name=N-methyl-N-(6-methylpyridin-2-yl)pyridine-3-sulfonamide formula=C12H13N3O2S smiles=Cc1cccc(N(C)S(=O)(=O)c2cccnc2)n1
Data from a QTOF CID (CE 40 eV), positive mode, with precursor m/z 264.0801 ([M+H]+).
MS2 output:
{"peakList": [[93.0583, 100], [94.0660, 78], [121.0769, 49], [122.0847, 34], [92.0513, 5]]}
